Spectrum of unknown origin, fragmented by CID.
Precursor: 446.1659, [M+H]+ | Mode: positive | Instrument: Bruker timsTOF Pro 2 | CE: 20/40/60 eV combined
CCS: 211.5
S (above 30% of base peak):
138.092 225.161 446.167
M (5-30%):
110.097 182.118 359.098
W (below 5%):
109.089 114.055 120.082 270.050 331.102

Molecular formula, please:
C20H26ClF2N3O4
Substructure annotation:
amide, tertiary amine, benzene ring, piperidine, morpholine, aryl chloride
Annotation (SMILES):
CC(C(=O)Nc1ccc(OC(F)F)c(Cl)c1)N1CCC(C(=O)N2CCOCC2)CC1
Record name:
N-[3-chloro-4-(difluoromethoxy)phenyl]-2-[4-(morpholine-4-carbonyl)piperidin-1-yl]propanamide
